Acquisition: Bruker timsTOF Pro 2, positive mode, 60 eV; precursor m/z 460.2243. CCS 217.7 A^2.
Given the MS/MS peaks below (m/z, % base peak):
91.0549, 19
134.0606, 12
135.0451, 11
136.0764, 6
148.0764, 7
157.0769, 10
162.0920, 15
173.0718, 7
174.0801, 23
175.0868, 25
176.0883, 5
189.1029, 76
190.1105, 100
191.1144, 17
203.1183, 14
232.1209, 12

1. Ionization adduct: [M+H]+
2. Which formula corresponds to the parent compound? C27H29N3O4
3. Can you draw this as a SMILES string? COc1ccccc1N1CCN(C(=O)COc2ccccc2C(=O)NCc2ccccc2)CC1
